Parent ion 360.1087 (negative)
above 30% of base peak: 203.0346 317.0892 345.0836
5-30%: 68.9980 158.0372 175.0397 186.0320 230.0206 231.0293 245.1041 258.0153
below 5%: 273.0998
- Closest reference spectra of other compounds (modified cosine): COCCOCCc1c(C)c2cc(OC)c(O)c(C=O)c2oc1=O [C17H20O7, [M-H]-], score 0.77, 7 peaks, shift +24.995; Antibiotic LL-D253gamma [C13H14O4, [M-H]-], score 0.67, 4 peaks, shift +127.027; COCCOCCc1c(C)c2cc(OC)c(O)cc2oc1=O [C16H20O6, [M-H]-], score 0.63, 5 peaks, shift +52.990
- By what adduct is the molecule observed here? [M-H]-
- State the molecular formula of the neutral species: C18H19NO7
- Give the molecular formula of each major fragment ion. 345.0836 C17H15NO7-; 317.0892 C16H15NO6-; 231.0293 C12H7O5-; 203.0346 C11H7O4-; 186.0320 C11H6O3-
- Parent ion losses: CH3 (a methyl radical) to 345.0836
- Give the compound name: 7-Hydroxy-6-methoxy-4-methyl-3-(2-morpholino-2-oxoethyl)-2-oxo-2H-chromene-8-carbaldehyde
- Any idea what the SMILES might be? o1c(=O)c(CC(=O)N2CCOCC2)c(C)c2cc(OC)c(O)c(C=O)c12
- Instrument: Orbitrap ID-X
- Energy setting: 45% (normalized)
